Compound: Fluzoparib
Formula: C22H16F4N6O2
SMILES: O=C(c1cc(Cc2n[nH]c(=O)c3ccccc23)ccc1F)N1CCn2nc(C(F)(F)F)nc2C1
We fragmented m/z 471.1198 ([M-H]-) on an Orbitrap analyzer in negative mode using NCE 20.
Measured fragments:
Mz: [136.012,145.040,217.033,293.064,423.080,451.112,471.118]
RelativeIntensity: [2,2,9,10,7,100,13]
ion: ["C3HF3N3-",null,null,null,"C20H10F3N6O2-","C22H14F3N6O2-","C22H15F4N6O2-"]
